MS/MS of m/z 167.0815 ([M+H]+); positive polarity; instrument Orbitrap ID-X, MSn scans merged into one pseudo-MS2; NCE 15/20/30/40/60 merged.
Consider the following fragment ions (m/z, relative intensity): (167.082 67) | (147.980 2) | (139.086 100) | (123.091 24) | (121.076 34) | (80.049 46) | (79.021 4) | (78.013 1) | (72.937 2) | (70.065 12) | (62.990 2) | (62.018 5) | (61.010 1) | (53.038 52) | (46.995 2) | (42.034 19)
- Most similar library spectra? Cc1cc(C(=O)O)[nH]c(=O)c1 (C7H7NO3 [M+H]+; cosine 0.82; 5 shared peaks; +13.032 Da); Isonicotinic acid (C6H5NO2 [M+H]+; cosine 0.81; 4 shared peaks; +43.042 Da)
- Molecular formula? C8H10N2O2
- Determine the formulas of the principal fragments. 139.086 C7H11N2O+, 123.091 C7H11N2+, 121.076 C7H9N2+
- What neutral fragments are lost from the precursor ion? CO (carbon monoxide) to 139.086; CO2 (carbon dioxide) to 123.091; CH2O2 (formic acid (or H2O + CO)) to 121.076
- What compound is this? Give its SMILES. Cc1nc(C)c(C(=O)O)nc1C
